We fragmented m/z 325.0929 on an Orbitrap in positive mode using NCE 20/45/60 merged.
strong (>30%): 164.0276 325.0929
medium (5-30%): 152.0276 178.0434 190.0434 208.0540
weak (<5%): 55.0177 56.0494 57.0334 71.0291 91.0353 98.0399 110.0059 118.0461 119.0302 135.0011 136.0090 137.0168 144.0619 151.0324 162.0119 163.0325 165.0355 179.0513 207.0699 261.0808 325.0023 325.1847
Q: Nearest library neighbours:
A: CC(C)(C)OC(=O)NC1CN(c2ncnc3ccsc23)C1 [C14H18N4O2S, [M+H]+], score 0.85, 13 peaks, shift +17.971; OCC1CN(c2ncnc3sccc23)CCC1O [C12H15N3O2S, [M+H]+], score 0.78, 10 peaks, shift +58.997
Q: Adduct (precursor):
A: [M+H]+
Q: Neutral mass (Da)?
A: 324.0856
Q: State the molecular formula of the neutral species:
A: C14H14F2N4OS
Q: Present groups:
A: amide, thiophene, pyrimidine
Q: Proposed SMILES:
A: O=C(NC1CN(c2ncnc3ccsc23)C1)C1CC(F)(F)C1
